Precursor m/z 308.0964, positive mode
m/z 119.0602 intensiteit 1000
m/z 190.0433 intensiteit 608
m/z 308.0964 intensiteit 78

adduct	[M+H]+
neutral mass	307.0892
candidate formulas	C16H13N5S (-0.1 ppm), C13H14FN5OS (-3.9 ppm), C7H13F4N5O4 (-4.0 ppm), C13H19F2NOS2 (+4.9 ppm); 24 CHNOPSFCl formulas within 5 ppm
formula	C16H13N5S
fragments	190.0433 C9H8N3S+; 119.0602 C7H7N2+
smiles	c1ccc(Nc2nnc(Cn3cnc4ccccc43)s2)cc1
instrument	Orbitrap ID-X
collision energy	NCE 15%
